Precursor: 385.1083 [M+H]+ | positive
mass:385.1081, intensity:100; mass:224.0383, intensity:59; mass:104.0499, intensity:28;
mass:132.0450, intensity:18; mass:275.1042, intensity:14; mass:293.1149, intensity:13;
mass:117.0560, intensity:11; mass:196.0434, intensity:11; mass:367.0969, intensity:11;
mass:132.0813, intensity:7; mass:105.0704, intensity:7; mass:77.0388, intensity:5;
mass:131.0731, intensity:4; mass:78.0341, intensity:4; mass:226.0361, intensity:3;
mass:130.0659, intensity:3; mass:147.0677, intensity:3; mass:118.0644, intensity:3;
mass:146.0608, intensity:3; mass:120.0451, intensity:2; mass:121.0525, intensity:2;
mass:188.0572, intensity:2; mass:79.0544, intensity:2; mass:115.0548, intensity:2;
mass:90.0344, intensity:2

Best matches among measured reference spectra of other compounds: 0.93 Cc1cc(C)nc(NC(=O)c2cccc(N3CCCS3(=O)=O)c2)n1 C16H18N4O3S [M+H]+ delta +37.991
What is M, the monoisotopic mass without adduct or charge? 384.1005
Elemental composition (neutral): C17H16N6O3S
Note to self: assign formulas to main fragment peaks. 367.0969 C17H15N6O2S+; 293.1149 C15H13N6O+; 275.1042 C15H11N6+; 224.0383 C10H10NO3S+; 196.0434 C9H10NO2S+; 132.0813 C9H10N+; 132.0450 C8H6NO+; 104.0499 C7H6N+
Which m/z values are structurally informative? 77.0388 = phenyl
Tentative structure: O=C(Nc1nnc(-c2ccccn2)[nH]1)c1cccc(N2CCCS2(=O)=O)c1
Structure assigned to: 3-(1,1-dioxo-1lambda6,2-thiazolidin-2-yl)-N-[5-(pyridin-2-yl)-4H-1,2,4-triazol-3-yl]benzamide
Instrument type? Bruker timsTOF Pro 2
Collision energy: stepped 20/40/60 eV
Collision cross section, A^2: 194.7
